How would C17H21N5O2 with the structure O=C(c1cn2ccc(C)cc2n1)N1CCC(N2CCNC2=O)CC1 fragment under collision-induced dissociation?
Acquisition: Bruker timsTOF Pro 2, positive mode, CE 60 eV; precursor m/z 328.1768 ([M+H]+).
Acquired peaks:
mass: 77.0391 78.0340 79.0545 104.0499 131.0609 159.0558
relative abundance: 34 3 7 50 98 100
ion: [C6H5+] [C5H4N+] [C6H7+] [C7H6N+] [C8H7N2+] [C9H7N2O+]
Ion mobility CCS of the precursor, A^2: 175.7
